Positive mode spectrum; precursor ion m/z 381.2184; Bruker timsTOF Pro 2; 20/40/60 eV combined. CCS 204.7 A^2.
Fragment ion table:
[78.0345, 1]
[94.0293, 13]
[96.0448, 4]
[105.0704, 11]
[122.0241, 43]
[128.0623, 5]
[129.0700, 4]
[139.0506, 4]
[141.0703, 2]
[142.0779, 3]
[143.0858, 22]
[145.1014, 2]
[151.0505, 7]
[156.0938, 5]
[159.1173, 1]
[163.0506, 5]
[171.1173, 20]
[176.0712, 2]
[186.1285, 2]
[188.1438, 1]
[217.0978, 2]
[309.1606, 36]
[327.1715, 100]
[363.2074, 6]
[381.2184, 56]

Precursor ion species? [M+H]+. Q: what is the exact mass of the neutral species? 380.2100. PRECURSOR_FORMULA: C23H29N2O3+. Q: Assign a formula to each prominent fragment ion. 327.1715 C19H23N2O3+, 309.1606 C19H21N2O2+, 122.0241 C6H4NO2+. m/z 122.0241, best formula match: C6H4NO2+. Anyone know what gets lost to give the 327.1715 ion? C4H6. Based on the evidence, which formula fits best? C23H28N2O3. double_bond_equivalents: 11. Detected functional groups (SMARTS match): amide, alcohol, benzene ring, pyridine, piperidine. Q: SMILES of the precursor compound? Cc1ccc(CC2(O)CCN(C(=O)c3ccnc(OC4CCC4)c3)CC2)cc1. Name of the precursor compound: 1-(2-cyclobutoxypyridine-4-carbonyl)-4-[(4-methylphenyl)methyl]piperidin-4-ol.
